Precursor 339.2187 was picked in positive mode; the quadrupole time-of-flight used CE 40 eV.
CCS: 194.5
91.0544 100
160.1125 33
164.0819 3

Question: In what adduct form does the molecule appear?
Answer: [M+H]+
Question: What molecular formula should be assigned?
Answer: C20H26N4O
Question: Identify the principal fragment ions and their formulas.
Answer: 160.1125 C11H14N+, 91.0544 C7H7+
Question: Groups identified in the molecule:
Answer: amide, tertiary amine, benzene ring, pyrrolidine, pyrimidine
Question: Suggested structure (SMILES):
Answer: CC(C)(C)c1ncc(NC(=O)C2CCCN2Cc2ccccc2)cn1
